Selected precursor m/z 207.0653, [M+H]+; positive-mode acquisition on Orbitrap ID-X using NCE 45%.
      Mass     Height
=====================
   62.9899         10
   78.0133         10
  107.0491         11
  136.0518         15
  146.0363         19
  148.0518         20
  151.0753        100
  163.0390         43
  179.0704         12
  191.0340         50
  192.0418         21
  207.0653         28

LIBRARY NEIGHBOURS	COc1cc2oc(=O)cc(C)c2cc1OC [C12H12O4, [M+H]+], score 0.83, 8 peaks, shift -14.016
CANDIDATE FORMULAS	C11H10O4 (+0.6 ppm), C9H12F2OS (+1.6 ppm), C6H11ClN4O2 (+4.7 ppm), C8H11FO5 (-5.0 ppm)
FORMULA	C11H10O4
PRECURSOR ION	C11H11O4+
NP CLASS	Shikimates and Phenylpropanoids / Coumarins
NAME	Scoparone
SMILES	COc1cc2ccc(=O)oc2cc1OC
